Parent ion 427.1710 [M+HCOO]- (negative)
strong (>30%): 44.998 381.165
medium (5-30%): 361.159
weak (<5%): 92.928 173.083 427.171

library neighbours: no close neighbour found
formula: C17H21F3N6O
precursor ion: C18H22F3N6O3-
smiles: O=C(NCc1ccnc(-n2ccnc2)c1)NCC1CCN(CC(F)(F)F)C1
instrument: Orbitrap ID-X
collision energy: NCE 20
